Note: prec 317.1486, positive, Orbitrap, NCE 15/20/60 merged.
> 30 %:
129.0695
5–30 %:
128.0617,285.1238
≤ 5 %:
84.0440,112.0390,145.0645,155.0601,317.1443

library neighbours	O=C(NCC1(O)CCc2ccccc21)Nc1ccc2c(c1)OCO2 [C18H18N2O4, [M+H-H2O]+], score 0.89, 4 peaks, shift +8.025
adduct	[M+H]+
formula	C17H20N2O4
neutral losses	CH4O (methanol) to 285.1238
smiles	COC1(CNC(=O)CN2C(=O)CCC2=O)Cc2ccccc2C1
